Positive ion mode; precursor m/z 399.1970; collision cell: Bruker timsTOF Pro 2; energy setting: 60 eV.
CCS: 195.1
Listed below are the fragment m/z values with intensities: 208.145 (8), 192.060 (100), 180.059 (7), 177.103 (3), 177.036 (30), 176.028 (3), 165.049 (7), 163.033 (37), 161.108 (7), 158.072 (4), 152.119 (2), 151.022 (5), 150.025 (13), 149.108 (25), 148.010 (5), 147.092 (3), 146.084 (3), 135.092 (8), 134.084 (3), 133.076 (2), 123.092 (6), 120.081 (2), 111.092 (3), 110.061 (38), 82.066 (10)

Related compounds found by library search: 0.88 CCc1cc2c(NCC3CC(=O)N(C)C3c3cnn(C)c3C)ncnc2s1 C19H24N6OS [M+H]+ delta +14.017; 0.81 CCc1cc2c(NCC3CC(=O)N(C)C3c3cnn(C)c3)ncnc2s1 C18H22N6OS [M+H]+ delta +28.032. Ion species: [M+H]+. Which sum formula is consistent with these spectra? C20H26N6OS. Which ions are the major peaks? 208.145 C11H18N3O+, 192.060 C9H10N3S+, 163.033 C8H7N2S+, 150.025 C7H6N2S+, 149.108 C9H13N2+, 135.092 C8H11N2+, 110.061 C6H8NO+, 82.066 C5H8N+. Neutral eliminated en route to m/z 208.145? C9H9N3S. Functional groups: lactam, thiophene, pyrazole, pyrimidine. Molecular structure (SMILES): CCc1cc2c(NCC3CC(=O)N(C)C3c3c(C)nn(C)c3C)ncnc2s1.
